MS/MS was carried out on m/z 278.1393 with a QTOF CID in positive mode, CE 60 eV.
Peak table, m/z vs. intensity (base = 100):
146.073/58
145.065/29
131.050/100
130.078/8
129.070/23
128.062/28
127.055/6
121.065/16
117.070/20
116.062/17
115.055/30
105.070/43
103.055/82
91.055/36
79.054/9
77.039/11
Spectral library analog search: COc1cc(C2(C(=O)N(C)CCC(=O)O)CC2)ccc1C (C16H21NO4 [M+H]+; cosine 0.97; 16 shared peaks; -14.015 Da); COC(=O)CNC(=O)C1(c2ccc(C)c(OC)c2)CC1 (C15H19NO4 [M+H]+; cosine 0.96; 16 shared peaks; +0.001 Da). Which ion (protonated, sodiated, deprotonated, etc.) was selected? [M+H]+. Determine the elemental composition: C15H19NO4. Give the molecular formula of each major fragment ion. 146.073 C10H10O+, 131.050 C9H7O+, 105.070 C8H9+, 103.055 C8H7+, 91.055 C7H7+. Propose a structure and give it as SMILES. COc1cc(C2(C(=O)NCCC(=O)O)CC2)ccc1C.
